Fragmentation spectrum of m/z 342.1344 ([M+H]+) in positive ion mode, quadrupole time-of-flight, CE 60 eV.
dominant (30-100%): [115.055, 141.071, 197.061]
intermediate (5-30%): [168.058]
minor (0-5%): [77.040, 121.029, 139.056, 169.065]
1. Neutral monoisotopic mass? 341.1263
2. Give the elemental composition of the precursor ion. C19H20NO5+
3. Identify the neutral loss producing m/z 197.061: C6H11NO3
4. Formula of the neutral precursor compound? C19H19NO5
5. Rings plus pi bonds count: 11
6. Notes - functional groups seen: carboxylic acid; amide; benzene ring; morpholine
7. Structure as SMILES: O=C(O)CC1COCCN1C(=O)c1ccc(Oc2ccccc2)cc1
8. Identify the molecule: 2-[4-(4-phenoxybenzoyl)morpholin-3-yl]acetic acid
